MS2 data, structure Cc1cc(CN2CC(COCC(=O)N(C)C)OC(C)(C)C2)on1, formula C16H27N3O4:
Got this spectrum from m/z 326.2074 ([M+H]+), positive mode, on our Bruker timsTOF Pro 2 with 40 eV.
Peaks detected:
mz,height,Annotation
96.045,100,C5H6NO+
86.060,67,C4H8NO+
151.087,60,C8H11N2O+
146.082,57,C6H12NO3+
104.071,52,C4H10NO2+
84.081,50,C5H10N+
126.092,45,C7H12NO+
94.065,25,C6H8N+
109.089,24,C7H11N+
68.050,17,C4H6N+
108.081,14,C7H10N+
125.072,14,C6H9N2O+
82.065,14,C5H8N+
98.097,13,C6H12N+
179.118,12,C10H15N2O+
140.107,11,C8H14NO+
Ion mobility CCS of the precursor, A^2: 173.5
